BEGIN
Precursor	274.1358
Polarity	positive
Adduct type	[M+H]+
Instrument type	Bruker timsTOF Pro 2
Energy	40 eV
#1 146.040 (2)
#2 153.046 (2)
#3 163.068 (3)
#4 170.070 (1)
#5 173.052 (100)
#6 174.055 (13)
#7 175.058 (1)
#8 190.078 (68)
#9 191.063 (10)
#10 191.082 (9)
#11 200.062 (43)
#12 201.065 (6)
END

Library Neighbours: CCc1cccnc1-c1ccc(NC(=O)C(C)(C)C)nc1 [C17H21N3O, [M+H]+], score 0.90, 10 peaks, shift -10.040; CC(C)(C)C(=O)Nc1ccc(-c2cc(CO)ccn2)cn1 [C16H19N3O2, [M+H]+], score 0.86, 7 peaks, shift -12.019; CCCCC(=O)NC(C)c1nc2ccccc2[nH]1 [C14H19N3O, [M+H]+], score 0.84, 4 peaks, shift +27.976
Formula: C15H16FN3O
Fragments: 200.062 C11H7FN3+; 190.078 C10H9FN3+; 173.052 C10H6FN2+
Groups: amide; pyridine; aryl fluoride
Smiles: CC(C)(C)C(=O)Nc1ccc(-c2ncccc2F)cn1
Name: N-{3-fluoro-[2,3'-bipyridin]-6'-yl}-2,2-dimethylpropanamide
